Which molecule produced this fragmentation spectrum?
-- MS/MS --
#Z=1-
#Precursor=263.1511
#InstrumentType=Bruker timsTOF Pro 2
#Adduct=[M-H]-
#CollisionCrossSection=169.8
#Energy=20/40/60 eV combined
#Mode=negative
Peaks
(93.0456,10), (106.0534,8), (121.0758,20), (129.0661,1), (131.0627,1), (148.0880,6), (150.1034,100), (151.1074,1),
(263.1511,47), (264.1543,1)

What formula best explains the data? C13H20N4O2. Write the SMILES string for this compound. CC(=O)NC(C)C(=O)N1CCC(c2c[nH]cn2)CC1.
